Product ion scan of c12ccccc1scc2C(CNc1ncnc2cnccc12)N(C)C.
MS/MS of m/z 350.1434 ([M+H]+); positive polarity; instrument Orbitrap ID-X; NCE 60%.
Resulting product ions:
m_z = { 115.0543,130.0402,135.0266,143.0730,147.0263,149.0420,159.0264,171.0667,175.0456,251.0643,261.0480,271.0981,276.0593,278.0749,288.0596 };
intensity = { 92.1,9.6,5.8,12.1,16.3,15.3,78.7,22.1,7.0,7.9,10.1,7.4,100.0,22.2,37.8 };
annotation = ["","C7H4N3+","C8H7S+","","C9H7S+","C9H9S+","C10H7S+","C9H7N4+","C10H9NS+","","","","","","C17H10N3S+"]
